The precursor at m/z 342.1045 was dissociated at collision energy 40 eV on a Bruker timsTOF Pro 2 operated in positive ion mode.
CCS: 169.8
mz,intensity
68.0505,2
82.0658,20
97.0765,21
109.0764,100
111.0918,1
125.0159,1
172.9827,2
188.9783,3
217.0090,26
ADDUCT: [M+H]+
NEUTRAL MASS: 341.0965
PRECURSOR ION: C15H21ClN3O2S+
FRAGMENTS: 217.0090 C9H10ClO2S+; 109.0764 C6H9N2+; 97.0765 C5H9N2+
FORMULA: C15H20ClN3O2S
RDBE: 7
GROUPS: sulfone; secondary amine; benzene ring; pyrazole; aryl chloride
SMILES: CCS(=O)(=O)c1cc(Cl)cc(CNCc2c(C)n[nH]c2C)c1
